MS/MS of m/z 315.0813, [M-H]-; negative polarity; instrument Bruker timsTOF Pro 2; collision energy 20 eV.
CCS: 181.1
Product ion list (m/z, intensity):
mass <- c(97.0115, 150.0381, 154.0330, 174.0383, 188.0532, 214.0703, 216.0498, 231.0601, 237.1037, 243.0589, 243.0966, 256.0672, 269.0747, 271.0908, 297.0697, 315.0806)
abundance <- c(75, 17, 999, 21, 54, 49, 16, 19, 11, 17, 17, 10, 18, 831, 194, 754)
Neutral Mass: 316.0882
Precursor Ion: C16H15N2O3S-
Formula: C16H16N2O3S
Smiles: Cc1ccccc1-c1nc(C(=O)N(CC(=O)O)C2CC2)cs1
